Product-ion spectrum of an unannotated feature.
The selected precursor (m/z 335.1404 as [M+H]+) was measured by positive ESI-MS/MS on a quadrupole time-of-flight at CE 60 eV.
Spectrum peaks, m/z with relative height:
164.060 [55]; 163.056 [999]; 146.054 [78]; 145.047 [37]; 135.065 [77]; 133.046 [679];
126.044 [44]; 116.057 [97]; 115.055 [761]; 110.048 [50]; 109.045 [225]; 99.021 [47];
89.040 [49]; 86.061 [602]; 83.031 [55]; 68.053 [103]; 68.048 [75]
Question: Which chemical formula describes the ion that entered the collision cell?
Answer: C17H20FN2O4+
Question: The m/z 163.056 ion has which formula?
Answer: C10H8FO+
Question: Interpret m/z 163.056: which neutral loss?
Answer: C7H12N2O3
Question: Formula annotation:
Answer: C17H19FN2O4
Question: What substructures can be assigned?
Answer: amide; alcohol; benzene ring; pyrrolidine; furan; aryl fluoride
Question: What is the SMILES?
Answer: CC(=O)N1CC(O)CC1C(=O)NCc1oc2ccc(F)cc2c1C
